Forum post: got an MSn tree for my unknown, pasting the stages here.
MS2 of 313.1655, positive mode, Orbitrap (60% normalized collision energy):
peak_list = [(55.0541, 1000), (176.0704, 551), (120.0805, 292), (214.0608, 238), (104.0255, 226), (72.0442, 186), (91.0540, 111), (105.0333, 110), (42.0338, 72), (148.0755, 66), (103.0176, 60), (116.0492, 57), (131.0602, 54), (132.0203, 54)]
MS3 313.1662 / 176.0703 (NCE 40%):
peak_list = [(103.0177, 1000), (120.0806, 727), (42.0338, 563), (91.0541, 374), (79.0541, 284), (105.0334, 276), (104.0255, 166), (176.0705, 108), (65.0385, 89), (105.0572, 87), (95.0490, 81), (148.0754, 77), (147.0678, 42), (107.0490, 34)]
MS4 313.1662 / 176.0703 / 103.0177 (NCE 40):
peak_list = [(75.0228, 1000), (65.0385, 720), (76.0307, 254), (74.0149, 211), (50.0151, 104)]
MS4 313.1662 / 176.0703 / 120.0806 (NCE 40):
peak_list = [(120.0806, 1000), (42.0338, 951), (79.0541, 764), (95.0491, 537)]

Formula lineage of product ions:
C17H21N4O2+, minus C7H11N3 gives C10H10NO2+, minus C3H7NO gives C7H3O+
C17H21N4O2+, minus C7H11N3 gives C10H10NO2+, minus C2O2 gives C8H10N+
ADDUCT	[M+H]+
FORMULA	C17H20N4O2
SMILES	CN(C)C(=O)c1ccc(C(=O)Nc2cnn(CC3CC3)c2)cc1
